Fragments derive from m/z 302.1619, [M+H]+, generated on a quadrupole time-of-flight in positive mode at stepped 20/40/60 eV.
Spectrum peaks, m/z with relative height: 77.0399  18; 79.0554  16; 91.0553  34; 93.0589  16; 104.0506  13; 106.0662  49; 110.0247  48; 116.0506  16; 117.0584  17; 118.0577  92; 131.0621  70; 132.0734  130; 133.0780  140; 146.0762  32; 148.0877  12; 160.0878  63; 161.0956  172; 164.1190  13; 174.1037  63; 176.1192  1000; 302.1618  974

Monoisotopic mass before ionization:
301.1539
m/z 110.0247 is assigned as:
C5H4NO2+
The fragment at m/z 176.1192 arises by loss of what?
C5H6N2O2
Predicted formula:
C15H19N5O2
RDBE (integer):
9
Resolved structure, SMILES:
Cc1ocnc1C(=O)N1CCCC1c1ccc(N(C)C)nn1
